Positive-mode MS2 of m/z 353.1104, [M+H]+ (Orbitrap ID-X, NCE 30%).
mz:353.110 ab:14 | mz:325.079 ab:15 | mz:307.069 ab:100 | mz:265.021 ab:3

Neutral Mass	352.1028
Candidate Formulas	C16H26Cl2O2S (+0.2 ppm), C15H20N4O2S2 (+1.0 ppm), C13H19F6O2P (+1.2 ppm), C10H15F3N8OS (-3.0 ppm), C9H22FN2O9P (-4.5 ppm); 57 CHNOPSFCl formulas within 5 ppm
Formula	C15H20N4O2S2
Smiles	c12nc(SC)nc3c1c(c(C(=O)OCC)s2)NCN3CCCC
